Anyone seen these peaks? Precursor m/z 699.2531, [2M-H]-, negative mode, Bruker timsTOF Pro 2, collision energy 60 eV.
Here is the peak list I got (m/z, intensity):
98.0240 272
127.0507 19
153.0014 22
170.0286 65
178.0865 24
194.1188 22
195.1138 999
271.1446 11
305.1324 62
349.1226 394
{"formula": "C17H22N2O4S", "smiles": "C1CCCC1N1CC(C(=O)NC(CC(=O)O)c2cccs2)CC1=O"}
